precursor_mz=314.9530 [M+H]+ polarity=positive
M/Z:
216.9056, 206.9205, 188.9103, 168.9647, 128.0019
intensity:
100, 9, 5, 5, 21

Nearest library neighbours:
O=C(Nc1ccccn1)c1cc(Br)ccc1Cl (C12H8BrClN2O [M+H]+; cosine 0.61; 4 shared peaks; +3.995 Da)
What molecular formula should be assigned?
C11H8BrClN2O2
Which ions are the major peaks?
216.9056 C7H3BrClO+, 188.9103 C6H3BrCl+
How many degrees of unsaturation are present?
8
Top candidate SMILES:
Cc1cc(NC(=O)c2cc(Br)ccc2Cl)no1
Chemical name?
5-bromo-2-chloro-N-(5-methyl-3-isoxazolyl)benzamide
Instrument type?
Orbitrap ID-X
CE:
NCE 60%
